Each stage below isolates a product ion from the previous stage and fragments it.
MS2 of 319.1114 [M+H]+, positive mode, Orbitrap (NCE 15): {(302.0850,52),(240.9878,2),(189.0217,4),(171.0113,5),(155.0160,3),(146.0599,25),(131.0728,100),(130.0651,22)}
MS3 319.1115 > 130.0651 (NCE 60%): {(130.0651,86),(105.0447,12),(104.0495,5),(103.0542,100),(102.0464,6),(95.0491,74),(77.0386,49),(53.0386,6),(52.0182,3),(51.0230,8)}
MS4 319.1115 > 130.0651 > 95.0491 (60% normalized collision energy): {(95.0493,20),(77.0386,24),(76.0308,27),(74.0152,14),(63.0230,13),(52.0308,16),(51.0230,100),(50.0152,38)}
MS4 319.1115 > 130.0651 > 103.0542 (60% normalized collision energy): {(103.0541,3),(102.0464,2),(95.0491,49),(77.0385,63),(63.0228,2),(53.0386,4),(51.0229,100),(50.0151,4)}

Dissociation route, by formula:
C16H19N2O3S+ -(C7H11NO3S)-> C9H8N+ -(CHN)-> C8H7+
Q: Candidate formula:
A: C16H18N2O3S
Q: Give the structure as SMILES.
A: COc1ccccc1S(=O)(=O)NC1Cc2ccccc2C1N
